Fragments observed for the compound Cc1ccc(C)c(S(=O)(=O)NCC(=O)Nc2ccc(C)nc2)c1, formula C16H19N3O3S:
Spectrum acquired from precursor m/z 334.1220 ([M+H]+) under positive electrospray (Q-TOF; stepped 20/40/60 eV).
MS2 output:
+++ > 30 % | 334.123 [C16H20N3O3S+], 135.056 [C7H7N2O+], 105.071 [C8H9+]
++ 5–30 % | 109.077 [C6H9N2+], 119.061 [C7H7N2+], 121.077 [C7H9N2+], 77.040 [C6H5+], 79.055, 108.069 [C6H8N2+]
+ ≤ 5 % | 103.055 [C8H7+], 169.033 [C8H9O2S+], 80.050 [C5H6N+]
CCS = 183.7
